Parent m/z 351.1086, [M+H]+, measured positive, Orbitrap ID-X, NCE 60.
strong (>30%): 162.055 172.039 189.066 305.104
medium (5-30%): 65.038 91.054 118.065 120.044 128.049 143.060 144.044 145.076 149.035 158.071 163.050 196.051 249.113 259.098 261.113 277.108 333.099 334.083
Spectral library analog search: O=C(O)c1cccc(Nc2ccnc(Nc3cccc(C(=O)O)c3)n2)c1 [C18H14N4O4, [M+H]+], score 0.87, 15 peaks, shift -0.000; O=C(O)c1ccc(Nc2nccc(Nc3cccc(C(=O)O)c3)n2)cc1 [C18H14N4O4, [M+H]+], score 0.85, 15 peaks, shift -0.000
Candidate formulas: C10H24ClFN4O2S2 (0.0 ppm), C18H14N4O4 (-0.5 ppm), C11H19F4N2O4P (-1.5 ppm), C19H15FN4S (+3.4 ppm); 52 CHNOPSFCl formulas within 5 ppm
Formula: C18H14N4O4
Neutral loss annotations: H3N (ammonia) to 334.083; H2O (water) to 333.099; CH2O2 (formic acid (or H2O + CO)) to 305.104
Deduced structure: O=C(O)c1ccc(Nc2ccnc(Nc3cccc(C(=O)O)c3)n2)cc1
